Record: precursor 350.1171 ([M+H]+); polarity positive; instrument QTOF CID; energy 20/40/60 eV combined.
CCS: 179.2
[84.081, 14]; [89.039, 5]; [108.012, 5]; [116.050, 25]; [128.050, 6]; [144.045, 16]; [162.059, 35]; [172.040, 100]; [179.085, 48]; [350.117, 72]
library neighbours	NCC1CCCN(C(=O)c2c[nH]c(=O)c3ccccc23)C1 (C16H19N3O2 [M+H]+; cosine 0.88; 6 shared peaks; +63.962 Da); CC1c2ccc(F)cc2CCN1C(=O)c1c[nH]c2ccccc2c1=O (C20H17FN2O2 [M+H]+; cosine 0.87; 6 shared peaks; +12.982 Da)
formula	C16H19N3O4S
fragments	172.040 C10H6NO2+; 162.059 C6H12NO2S+; 144.045 C9H6NO+; 116.050 C8H6N+; 84.081 C5H10N+
groups	amide; sulfonamide; benzene ring; pyridine; pyrrolidine
smiles	CS(=O)(=O)N1CCCC1CNC(=O)c1c[nH]c2ccccc2c1=O
name	N-{[(2R)-1-methanesulfonylpyrrolidin-2-yl]methyl}-4-oxo-1,4-dihydroquinoline-3-carboxamide
